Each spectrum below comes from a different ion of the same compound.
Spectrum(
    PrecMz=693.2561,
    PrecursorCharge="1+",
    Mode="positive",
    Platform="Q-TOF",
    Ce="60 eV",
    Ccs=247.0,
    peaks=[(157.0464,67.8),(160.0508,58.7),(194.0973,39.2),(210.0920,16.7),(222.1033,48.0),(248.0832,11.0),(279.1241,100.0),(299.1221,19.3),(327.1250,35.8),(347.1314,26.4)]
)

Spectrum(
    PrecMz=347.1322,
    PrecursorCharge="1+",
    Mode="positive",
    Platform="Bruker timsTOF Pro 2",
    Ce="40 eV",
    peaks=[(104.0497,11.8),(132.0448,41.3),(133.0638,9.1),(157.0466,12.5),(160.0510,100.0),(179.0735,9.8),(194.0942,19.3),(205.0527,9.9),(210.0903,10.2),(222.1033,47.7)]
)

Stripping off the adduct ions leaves 346.1244 from 693.2561 as [2M+H]+, 346.1249 from 347.1322 as [M+H]+.
Formula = C17H16F2N4O2
Fragments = from the [2M+H]+ precursor, 347.1314 C17H17F2N4O2+, 327.1250 C17H16FN4O2+, 279.1241 C16H15N4O+, 160.0508 C8H6N3O+, 157.0464 C8H7F2O+
Smiles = CN(Cc1cccc(OC(F)F)c1)C(=O)c1ccc2c(c1)nnn2C
Name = N-{[3-(difluoromethoxy)phenyl]methyl}-N,1-dimethyl-1H-1,2,3-benzotriazole-5-carboxamide
